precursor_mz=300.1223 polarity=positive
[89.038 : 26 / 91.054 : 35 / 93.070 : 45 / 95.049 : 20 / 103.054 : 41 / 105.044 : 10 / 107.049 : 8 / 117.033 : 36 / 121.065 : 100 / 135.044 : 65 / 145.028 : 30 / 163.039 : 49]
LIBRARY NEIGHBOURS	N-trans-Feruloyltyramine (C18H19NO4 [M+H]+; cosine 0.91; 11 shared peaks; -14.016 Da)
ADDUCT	[M+H]+
NEUTRAL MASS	299.1158
CANDIDATE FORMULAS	C18H18FNS (+2.1 ppm), C17H17NO4 (-2.5 ppm), C11H22ClNO6 (+4.9 ppm); 17 CHNOPSFCl formulas within 5 ppm
FORMULA	C17H17NO4
FRAGMENTS	163.039 C9H7O3+, 135.044 C8H7O2+, 121.065 C8H9O+
CLASS	Phenylpropanoids and polyketides > Cinnamic acids and derivatives
SMILES	O=C(C=Cc1ccc(O)c(O)c1)NCCc1ccc(O)cc1
NAME	n-trans-caffeoyltyramine
REPORTED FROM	Lycium chinense, Limoniastrum guyonianum, Ceratostigma willmottianum, Annona montana, among others
INSTRUMENT	Orbitrap ID-X
COLLISION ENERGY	NCE 60%
